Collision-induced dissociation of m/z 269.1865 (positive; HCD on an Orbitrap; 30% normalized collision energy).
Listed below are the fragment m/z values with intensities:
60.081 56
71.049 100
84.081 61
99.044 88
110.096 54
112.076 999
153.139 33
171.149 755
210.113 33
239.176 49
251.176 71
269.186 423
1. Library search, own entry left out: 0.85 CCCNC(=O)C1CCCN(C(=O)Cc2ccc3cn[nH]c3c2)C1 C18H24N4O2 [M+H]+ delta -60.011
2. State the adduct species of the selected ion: [M+H]+
3. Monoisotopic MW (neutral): 268.1787
4. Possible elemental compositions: C7H24N8OS (-0.6 ppm), C14H24N2O3 (+2.0 ppm), C11H25FN2O4 (-2.3 ppm), C12H26F2N2S (+2.8 ppm)
5. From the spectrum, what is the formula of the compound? C14H24N2O3
6. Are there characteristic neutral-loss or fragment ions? 84.081 = tetrahydropyridinium (piperidine type)
7. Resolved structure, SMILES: CCCNC(=O)C1CCN(C(=O)C2CCOC2)CC1
